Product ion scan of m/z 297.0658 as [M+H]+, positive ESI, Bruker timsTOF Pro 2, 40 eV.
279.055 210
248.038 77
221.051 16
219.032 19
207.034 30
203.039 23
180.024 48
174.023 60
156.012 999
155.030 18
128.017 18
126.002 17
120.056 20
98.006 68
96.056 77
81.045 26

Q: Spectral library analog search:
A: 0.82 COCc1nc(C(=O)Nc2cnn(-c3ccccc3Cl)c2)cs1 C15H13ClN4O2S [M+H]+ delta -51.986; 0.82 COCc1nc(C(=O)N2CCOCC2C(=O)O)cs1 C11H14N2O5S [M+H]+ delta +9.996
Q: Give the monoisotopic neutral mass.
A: 296.0579
Q: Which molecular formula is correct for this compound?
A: C11H12N4O4S
Q: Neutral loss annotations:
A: H2O (water) to 279.055
Q: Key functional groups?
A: carboxylic acid, amide, methoxy, pyrazole, thiazole
Q: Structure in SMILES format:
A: COCc1nc(C(=O)Nc2ccn(CC(=O)O)n2)cs1
